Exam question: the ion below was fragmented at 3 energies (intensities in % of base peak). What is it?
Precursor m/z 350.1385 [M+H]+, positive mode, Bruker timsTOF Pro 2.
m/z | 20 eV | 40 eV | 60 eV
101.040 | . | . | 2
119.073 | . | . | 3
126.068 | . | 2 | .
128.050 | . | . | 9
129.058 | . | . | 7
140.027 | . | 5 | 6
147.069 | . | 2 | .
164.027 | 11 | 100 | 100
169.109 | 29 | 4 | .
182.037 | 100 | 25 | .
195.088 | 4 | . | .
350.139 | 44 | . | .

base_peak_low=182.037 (C9H9ClNO+); base_peak_high=164.027 (C9H7ClN+)
Give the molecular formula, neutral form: C16H20ClN5O2
Which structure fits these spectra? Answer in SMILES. CCNc1ccc(Cl)cc1C(=O)N1CCOC(c2nc(C)n[nH]2)C1
